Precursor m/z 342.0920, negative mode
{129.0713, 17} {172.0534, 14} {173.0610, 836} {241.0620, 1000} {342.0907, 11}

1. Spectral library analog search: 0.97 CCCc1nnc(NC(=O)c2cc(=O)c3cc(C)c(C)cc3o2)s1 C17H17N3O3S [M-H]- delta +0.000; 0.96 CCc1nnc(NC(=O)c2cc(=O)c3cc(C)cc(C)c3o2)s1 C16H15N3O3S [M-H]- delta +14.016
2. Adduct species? [M-H]-
3. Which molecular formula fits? C17H17N3O3S
4. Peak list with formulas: 173.0610 C11H9O2-
5. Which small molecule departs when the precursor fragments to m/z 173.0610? C6H7N3OS
6. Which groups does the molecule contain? amide; benzene ring
7. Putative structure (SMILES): CCCc1nnc(NC(=O)c2cc(=O)c3cc(C)cc(C)c3o2)s1
8. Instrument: Bruker timsTOF Pro 2
9. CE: 40 eV
10. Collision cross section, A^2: 188.3
